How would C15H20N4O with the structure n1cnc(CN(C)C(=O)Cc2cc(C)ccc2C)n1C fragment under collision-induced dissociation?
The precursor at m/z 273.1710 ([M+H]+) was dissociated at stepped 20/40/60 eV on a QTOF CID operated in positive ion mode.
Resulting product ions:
strong (>30%): 84.056 [C3H6N3+] 119.086 [C9H11+] 127.098 [C5H11N4+]
medium (5-30%): 91.054 [C7H7+] 273.171 [C15H21N4O+] 77.039 [C6H5+] 117.070 [C9H9+] 104.062 [C8H8+]
weak (<5%): 103.054 [C8H7+] 115.054 [C9H7+] 79.054 93.070 [C7H9+]
